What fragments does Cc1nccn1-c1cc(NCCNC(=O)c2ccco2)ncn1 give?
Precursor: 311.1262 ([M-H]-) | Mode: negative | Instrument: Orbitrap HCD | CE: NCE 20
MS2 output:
strong (>30%): 311.126 [C15H15N6O2-]
medium (5-30%): 243.100 [C11H11N6O-] 174.078 [C8H8N5-] 41.998 [CNO-]
